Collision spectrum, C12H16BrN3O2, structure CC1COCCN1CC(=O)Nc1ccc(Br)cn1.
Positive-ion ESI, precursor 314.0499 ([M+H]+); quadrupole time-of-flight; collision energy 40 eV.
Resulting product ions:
+ (up to 5%) | 155.944 [C5H3BrN+], 172.971 [C5H6BrN2+]
+++ (over 30%) | 114.092 [C6H12NO+], 212.966 [C7H6BrN2O+], 184.972 [C6H6BrN2+]
CCS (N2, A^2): 164.5
